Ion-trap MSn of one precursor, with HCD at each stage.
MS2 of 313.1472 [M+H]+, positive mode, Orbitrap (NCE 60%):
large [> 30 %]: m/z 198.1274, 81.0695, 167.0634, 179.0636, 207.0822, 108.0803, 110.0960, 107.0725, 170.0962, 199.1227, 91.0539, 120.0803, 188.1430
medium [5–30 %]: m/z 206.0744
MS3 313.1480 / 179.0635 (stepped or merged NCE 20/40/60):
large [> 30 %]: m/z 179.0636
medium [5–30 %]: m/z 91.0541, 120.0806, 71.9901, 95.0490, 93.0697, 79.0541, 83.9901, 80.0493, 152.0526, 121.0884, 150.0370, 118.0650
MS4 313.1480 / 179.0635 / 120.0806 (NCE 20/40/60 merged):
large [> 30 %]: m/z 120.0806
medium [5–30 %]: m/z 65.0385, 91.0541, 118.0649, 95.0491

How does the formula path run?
C17H21N4S+, minus C8H10N2 gives C9H11N2S+, minus CHNS gives C8H10N+
1. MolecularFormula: C17H20N4S
2. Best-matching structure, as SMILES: Cc1cccc(NC2=NC(=S)N(CC#N)C23CCCCC3)c1
